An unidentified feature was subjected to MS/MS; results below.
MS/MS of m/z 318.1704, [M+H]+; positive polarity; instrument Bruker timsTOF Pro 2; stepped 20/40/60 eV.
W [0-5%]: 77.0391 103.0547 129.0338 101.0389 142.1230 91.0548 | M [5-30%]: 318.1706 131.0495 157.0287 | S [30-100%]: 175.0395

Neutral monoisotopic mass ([M+H]+): 318.1704 - 1.0073 = 317.1631 Da
Entry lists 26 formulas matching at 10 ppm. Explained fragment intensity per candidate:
C9H25FN5O4P +1.0 ppm, 95%
C18H23NO4 +1.3 ppm, 100%
C16H25F2NOS +2.0 ppm, 81%
best_formula=C18H23NO4 ppm_error=+1.3 rdbe=8
Diagnostic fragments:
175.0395 C10H7O3+, loss of C8H17NO
157.0287 C10H5O2+, loss of C8H19NO2
131.0495 C9H7O+, loss of C9H17NO3
103.0547 C8H7+, loss of C10H17NO4
77.0391 C6H5+, loss of C12H19NO4; phenyl
Substructures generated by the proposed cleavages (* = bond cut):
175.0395 *Cc1ccc2oc(C(=O)O)cc2c1
157.0287 *Cc1ccc2oc(C(*)=O)cc2c1
131.0495 *Cc1ccc2oc(*)cc2c1
Output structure C1CCOC(C(C)C)CN1Cc1ccc2oc(C(=O)O)cc2c1, formula C18H23NO4.
